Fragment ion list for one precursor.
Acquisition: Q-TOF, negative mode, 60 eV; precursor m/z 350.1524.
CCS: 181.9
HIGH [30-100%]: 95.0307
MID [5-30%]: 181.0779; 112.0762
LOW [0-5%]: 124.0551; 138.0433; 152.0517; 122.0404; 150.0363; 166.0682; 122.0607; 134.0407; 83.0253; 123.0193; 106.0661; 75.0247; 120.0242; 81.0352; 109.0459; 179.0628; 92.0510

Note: [M-H]- assumed; M = 350.1524 + 1.0073 = 351.1597 Da.
Elemental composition C17H22FN3O4 (+0.7 ppm, RDBE 8), picked from 49 formulas within 10 ppm.
Interpretation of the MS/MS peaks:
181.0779 C9H10FN2O-, loss of C8H11NO3
152.0517 C8H7FNO-, loss of C9H14N2O3
138.0433 C6H6N2O2-, loss of C11H15FNO2
124.0551 C7H7FN-, loss of C10H14N2O4
122.0404 C7H5FN-, loss of C10H16N2O4
112.0762 C6H10NO-, loss of C11H11FN2O3
95.0307 C6H4F-, loss of C11H17N3O4
Fragments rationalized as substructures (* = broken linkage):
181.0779 *N(*)CC(=O)NCc1ccc(F)cc1
152.0517 *C(=O)NCc1ccc(F)cc1
124.0551 *NCc1ccc(F)cc1
122.0404 *NCc1ccc(F)cc1
The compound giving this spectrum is (2S,5S)-1-({[(4-fluorophenyl)methyl]carbamoyl}methyl)-5-(methylcarbamoyl)piperidine-2-carboxylic acid, C17H22FN3O4, SMILES CNC(=O)C1CCC(C(=O)O)N(CC(=O)NCc2ccc(F)cc2)C1.
